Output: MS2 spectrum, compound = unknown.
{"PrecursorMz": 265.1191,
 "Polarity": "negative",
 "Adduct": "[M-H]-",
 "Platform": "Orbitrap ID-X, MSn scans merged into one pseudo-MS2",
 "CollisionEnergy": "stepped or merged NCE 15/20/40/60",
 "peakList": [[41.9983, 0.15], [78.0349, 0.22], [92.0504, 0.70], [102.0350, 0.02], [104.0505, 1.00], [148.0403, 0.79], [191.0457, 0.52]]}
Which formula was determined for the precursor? C13H17N2O4-. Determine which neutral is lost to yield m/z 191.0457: C4H10O. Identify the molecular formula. C13H18N2O4. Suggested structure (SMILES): CC(C)(C)OC(=O)NC(Cc1ccncc1)C(=O)O.
